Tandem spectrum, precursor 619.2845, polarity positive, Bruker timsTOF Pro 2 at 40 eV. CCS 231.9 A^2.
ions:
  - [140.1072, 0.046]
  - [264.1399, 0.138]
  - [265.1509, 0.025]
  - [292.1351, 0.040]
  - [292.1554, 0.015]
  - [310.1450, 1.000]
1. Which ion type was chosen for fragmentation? [2M+H]+
2. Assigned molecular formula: C16H20FNO4
3. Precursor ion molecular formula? C32H41F2N2O8+
4. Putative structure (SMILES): O=C(O)CC1CCCN(C(=O)COc2cccc(F)c2)CC1
